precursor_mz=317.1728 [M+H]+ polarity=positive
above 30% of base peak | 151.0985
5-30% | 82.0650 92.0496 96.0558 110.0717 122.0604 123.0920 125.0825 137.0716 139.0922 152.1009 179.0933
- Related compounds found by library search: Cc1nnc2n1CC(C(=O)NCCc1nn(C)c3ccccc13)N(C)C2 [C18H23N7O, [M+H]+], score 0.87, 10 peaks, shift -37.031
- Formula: C15H20N6O2
- Assign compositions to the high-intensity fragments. 151.0985 C7H11N4+, 122.0604 C7H8NO+, 92.0496 C6H6N+
- Identify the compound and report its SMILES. c1(OC)ccc(CNC(=O)C2Cn3c(C)nnc3CN2C)nc1
- Which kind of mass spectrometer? Bruker timsTOF Pro 2
- CE: 40 eV
- Collision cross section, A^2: 172.2
